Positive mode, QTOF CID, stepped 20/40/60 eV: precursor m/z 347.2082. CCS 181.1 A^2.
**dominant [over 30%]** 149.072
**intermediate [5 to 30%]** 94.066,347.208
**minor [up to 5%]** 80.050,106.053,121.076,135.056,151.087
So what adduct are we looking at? [M+H]+. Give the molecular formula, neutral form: C18H26N4O3. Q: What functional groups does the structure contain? amide; pyridine; piperidine. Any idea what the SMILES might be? CN(C)c1ccc(C(=O)N2CCC(C3CCC(C(N)=O)O3)CC2)cn1.
